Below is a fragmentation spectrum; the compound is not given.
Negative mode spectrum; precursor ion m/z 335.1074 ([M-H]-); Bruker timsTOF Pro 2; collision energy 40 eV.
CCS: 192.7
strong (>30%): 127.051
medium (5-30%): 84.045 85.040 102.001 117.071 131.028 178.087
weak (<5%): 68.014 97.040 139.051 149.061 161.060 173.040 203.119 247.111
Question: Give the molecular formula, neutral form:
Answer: C16H20N2O4S
Question: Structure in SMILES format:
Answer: CC(=O)N1CSCC1C(=O)NCC(Cc1ccccc1)C(=O)O
